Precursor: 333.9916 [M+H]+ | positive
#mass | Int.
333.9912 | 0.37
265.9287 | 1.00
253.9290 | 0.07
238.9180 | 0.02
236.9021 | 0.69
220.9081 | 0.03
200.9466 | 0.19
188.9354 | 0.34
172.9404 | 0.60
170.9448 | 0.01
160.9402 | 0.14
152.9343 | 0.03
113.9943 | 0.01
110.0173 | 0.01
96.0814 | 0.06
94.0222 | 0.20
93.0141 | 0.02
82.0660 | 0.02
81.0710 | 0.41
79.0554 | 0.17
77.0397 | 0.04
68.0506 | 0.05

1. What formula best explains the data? C12H13BrFNO2S
2. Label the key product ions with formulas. 265.9287 C7H6BrFNO2S+; 236.9021 C6H3BrFO2S+; 172.9404 C6H3BrF+; 94.0222 C6H3F+; 81.0710 C6H9+
3. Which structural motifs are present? sulfonamide; benzene ring; piperidine; pyrrolidine; aryl fluoride; aryl bromide
4. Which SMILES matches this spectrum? O=S(=O)(c1c(F)cccc1Br)N1CC2CCC1C2
5. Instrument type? Bruker timsTOF Pro 2
6. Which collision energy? stepped 20/40/60 eV
7. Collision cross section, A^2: 153.3
